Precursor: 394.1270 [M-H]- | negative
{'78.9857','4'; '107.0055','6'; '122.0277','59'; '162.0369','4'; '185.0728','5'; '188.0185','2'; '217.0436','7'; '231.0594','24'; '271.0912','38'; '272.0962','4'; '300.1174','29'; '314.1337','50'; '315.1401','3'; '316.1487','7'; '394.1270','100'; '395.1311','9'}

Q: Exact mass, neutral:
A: 395.1337
Q: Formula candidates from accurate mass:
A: C18H25N3O3S2 (+1.4 ppm), C15H21ClF3N5O2 (+1.7 ppm), C13H17F4N7O3 (+3.5 ppm), C16H22N5O5P (-4.0 ppm), C16H24F2NO6P (+8.5 ppm); 133 CHNOPSFCl formulas within 10 ppm
Q: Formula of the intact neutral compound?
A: C18H25N3O3S2
Q: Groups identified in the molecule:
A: amide, sulfonamide, piperidine, thiophene
Q: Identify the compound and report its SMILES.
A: CCN(C1CCN(C(=O)c2c[nH]cc2-c2ccc(C)s2)CC1)S(C)(=O)=O
Q: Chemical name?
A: N-ethyl-N-{1-[4-(5-methylthiophen-2-yl)-1H-pyrrole-3-carbonyl]piperidin-4-yl}methanesulfonamide
Q: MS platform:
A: Bruker timsTOF Pro 2
Q: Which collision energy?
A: 40 eV
Q: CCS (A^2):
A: 191.0
